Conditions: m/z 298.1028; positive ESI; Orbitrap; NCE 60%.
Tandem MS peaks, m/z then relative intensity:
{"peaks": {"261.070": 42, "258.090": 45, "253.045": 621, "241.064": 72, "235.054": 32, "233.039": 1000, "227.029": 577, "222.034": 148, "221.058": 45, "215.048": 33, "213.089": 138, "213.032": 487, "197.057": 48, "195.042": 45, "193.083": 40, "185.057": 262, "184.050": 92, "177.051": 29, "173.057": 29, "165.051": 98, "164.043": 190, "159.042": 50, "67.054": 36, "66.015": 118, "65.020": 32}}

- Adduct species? [M+H]+
- Formula: C13H13F6N
- Suggested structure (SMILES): FC(F)(F)c1cc(C2CCCCN2)cc(C(F)(F)F)c1
- Which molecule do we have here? (2S)-2-[3,5-bis(trifluoromethyl)phenyl]piperidine
